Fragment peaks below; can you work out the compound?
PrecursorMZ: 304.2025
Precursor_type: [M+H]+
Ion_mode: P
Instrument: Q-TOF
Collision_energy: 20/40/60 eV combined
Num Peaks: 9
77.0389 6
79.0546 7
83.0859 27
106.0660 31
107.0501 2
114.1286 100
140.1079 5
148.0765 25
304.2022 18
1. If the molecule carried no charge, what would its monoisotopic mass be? 303.1947
2. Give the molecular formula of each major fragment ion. 148.0765 C9H10NO+, 140.1079 C8H14NO+, 114.1286 C7H16N+, 106.0660 C7H8N+, 83.0859 C6H11+, 79.0546 C6H7+, 77.0389 C6H5+
3. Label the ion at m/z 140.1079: C8H14NO+
4. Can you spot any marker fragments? 77.0389 = phenyl
5. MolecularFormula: C17H25N3O2
6. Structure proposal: CC(=O)Nc1cccc(CNC(=O)N(C)CC2CCCC2)c1
